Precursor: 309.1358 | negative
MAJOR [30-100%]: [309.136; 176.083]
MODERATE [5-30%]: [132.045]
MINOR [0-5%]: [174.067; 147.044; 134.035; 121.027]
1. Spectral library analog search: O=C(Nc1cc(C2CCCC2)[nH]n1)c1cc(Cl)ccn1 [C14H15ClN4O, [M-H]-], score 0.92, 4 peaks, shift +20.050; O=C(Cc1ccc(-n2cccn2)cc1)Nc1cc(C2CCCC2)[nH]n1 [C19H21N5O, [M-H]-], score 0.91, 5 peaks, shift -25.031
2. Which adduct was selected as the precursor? [M-H]-
3. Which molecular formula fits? C17H18N4O2
4. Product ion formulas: 176.083 C9H10N3O-, 132.045 C8H6NO-
5. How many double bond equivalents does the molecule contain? 11
6. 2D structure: Cc1ccc2oc(C(=O)Nc3cc(C4CCCC4)[nH]n3)cc2n1
7. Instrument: Bruker timsTOF Pro 2
8. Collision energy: 20/40/60 eV combined
9. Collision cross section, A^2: 196.3
